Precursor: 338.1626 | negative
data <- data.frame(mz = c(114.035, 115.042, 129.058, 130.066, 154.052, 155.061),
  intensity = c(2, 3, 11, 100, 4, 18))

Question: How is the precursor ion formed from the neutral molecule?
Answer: [M-H]-
Question: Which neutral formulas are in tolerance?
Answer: C10H23ClFN9O (+0.2 ppm), C18H21N5O2 (+1.0 ppm), C13H27FN3O4P (-7.2 ppm), C12H26ClN5O4 (+7.5 ppm); 33 CHNOPSFCl formulas within 10 ppm
Question: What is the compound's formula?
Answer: C18H21N5O2
Question: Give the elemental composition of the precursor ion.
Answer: C18H20N5O2-
Question: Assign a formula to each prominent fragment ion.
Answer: 155.061 C10H7N2-, 130.066 C9H8N-, 129.058 C9H7N-
Question: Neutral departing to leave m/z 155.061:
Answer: C8H13N3O2
Question: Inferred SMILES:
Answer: COCc1nc2n(n1)CC(NC(=O)c1c[nH]c3cc(C)ccc13)CC2
Question: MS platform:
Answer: Bruker timsTOF Pro 2
Question: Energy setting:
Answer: 60 eV
Question: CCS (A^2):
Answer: 217.0
